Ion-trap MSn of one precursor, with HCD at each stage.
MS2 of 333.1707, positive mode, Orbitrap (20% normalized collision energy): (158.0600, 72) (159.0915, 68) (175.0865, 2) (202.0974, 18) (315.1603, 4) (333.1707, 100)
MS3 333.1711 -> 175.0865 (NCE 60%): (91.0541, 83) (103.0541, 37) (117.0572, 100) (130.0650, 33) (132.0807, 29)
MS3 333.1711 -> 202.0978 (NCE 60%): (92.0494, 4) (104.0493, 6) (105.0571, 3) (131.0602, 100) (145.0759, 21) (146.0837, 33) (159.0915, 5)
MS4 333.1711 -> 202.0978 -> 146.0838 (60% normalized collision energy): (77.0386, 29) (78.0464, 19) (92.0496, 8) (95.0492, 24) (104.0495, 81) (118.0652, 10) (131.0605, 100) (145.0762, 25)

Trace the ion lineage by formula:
C20H21N4O+ -(C10H10N2)-> C10H11N2O+
C20H21N4O+ -(C9H9N)-> C11H12N3O+ -(C2H2NO)-> C9H10N2+
Name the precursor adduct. [M+H]+. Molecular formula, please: C20H20N4O. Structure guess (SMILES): Cn1cc(C(=O)NCCc2nc3ccccc3n2C)c2ccccc21.
